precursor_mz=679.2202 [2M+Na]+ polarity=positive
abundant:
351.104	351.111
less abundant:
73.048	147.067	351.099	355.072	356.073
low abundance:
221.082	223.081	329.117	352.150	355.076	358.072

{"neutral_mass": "328.1147", "formula": "C14H15F3N4O2", "groups": "amide; methoxy; benzene ring; trifluoromethyl", "smiles": "COC(C)C(=O)Nc1cc(-c2n[nH]c(C)n2)cc(C(F)(F)F)c1", "name": "2-methoxy-N-[3-(5-methyl-1H-1,2,4-triazol-3-yl)-5-(trifluoromethyl)phenyl]propanamide", "instrument": "Bruker timsTOF Pro 2", "collision_energy": "40 eV", "ccs": "243.0"}
